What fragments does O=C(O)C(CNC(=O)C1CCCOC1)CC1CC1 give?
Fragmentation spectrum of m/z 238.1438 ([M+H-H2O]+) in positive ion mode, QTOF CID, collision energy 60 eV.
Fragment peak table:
65.038   12 "C5H5+" / 67.054   4 "C5H7+" / 72.080   4 / 77.039   48 "C6H5+" / 79.054   100 "C6H7+" / 81.068   15 / 97.067   4 "C6H9O+" / 108.083   5 "C7H10N+"
CCS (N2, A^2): 154.5
